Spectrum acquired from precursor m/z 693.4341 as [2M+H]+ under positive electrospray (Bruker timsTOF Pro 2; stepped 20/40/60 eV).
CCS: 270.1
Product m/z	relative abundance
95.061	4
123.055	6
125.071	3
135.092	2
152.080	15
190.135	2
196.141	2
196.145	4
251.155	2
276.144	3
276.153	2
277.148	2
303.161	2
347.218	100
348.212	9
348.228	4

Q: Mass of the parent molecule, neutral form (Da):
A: 346.2117
Q: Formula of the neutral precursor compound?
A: C17H26N6O2
Q: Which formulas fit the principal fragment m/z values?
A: 347.218 C17H27N6O2+; 152.080 C7H10N3O+; 123.055 C6H7N2O+
Q: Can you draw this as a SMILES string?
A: CCN1CCOC(CNC(=O)Cc2nc[nH]c2C)C1c1ccnn1C
